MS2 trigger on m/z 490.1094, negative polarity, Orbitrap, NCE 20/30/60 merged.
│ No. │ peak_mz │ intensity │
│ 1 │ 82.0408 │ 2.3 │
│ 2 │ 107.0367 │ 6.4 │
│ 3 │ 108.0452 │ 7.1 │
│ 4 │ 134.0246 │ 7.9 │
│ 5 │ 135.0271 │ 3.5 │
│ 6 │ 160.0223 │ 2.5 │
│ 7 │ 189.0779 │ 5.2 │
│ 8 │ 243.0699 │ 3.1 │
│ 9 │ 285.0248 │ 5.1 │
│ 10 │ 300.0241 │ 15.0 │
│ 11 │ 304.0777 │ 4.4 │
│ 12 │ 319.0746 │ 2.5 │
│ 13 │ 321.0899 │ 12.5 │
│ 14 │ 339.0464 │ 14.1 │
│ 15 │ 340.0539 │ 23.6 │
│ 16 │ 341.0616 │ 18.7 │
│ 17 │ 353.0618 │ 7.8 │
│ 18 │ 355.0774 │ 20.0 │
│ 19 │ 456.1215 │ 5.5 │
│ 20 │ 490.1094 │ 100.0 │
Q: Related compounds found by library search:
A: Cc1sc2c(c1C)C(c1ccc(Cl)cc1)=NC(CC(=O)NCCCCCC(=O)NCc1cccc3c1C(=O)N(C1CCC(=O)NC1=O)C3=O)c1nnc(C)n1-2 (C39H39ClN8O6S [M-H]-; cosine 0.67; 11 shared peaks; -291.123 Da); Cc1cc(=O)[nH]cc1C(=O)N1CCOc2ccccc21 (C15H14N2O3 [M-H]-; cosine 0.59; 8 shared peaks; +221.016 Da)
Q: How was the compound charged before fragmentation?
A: [M-H]-
Q: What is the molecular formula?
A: C25H22ClN5O2S
Q: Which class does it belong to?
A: Organoheterocyclic compounds > Thienodiazepines
Q: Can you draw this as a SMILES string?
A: Cc1sc2c(c1C)C(c1ccc(Cl)cc1)=NC(CC(=O)Nc1ccc(O)cc1)c1nnc(C)n1-2
Q: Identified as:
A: birabresib
